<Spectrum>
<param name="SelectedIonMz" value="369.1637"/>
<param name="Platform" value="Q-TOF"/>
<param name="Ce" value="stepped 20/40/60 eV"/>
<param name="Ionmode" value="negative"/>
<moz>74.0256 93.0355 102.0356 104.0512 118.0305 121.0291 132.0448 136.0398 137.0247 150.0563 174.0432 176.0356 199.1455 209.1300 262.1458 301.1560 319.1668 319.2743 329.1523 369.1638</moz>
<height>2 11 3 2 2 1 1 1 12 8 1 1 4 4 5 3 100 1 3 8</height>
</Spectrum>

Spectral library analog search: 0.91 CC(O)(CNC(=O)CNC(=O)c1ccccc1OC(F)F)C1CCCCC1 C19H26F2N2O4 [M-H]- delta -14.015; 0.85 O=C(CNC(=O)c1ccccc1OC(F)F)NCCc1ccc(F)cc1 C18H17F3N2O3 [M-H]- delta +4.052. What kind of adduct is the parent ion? [M-H]-. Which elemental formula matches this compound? C18H24F2N2O4. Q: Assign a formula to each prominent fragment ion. 319.1668 C17H23N2O4-; 209.1300 C11H17N2O2-; 150.0563 C8H8NO2-. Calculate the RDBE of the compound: 7. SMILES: O=C(CNC(=O)c1ccccc1OC(F)F)NCC1(O)CCCCCC1.
